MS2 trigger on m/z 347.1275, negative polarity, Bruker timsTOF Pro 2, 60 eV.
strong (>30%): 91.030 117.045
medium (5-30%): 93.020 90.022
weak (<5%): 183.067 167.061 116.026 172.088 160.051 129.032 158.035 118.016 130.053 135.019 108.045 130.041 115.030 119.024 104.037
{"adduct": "[M-H]-", "formula": "C18H16N6O2", "groups": "amide; nitrile; benzene ring; morpholine", "smiles": "N#Cc1c[nH]c(C(=O)N2CCOCC2c2ncnn2-c2ccccc2)c1"}
